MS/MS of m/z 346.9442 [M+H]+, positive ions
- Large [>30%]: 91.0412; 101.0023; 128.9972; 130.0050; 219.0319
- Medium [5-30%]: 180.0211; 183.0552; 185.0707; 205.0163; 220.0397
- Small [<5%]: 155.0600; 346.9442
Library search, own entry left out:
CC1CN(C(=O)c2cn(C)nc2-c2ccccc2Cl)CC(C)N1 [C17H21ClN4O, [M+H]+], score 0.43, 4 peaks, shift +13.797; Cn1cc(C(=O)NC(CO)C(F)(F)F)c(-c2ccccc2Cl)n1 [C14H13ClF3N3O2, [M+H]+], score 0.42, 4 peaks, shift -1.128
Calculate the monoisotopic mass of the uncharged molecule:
345.9370
Empirical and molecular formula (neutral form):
C11H8ClIN2O
Identify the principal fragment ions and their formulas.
220.0397 C11H9ClN2O+, 219.0319 C11H8ClN2O+, 205.0163 C10H6ClN2O+, 185.0707 C11H9N2O+, 183.0552 C11H7N2O+, 130.0050 C5H5ClNO+, 128.9972 C5H4ClNO+, 91.0412 C6H5N+
Note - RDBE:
8
Functional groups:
pyridine, aryl chloride
Q: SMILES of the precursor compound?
Cc1nc(I)ccc1Oc1ccnc(Cl)c1
Instrument:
Orbitrap ID-X
Collision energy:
NCE 60
